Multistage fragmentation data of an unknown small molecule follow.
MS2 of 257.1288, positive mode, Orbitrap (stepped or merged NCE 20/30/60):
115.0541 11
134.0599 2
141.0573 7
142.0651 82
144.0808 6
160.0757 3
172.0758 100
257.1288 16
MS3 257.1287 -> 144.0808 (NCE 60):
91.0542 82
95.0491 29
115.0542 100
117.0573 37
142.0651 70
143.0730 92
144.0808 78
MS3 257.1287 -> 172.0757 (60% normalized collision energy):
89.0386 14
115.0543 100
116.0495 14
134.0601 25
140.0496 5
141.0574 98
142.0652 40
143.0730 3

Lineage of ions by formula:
C15H17N2O2+ -(C5H7NO2)-> C10H10N+
C15H17N2O2+ -(C4H7NO)-> C11H10NO+
adduct: [M+H]+
formula: C15H16N2O2
smiles: COc1ccc2cccnc2c1CNC(=O)C1CC1
